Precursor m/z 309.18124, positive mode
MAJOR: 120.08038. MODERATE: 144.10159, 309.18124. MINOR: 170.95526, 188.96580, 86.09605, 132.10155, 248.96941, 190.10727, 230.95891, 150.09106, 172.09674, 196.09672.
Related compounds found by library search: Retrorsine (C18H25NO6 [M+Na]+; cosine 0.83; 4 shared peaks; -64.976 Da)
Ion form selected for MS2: [M+H]+
Formula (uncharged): C16H24N2O4
Neutral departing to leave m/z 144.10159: C9H11NO2
Based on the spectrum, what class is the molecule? Hybrid peptides
Annotation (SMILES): C(N)(Cc1ccccc1)C(O)C(=O)NC(CC(C)C)C(=O)O
Title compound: Bestatin
Instrument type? Orbitrap ID-X
Which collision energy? NCE 20
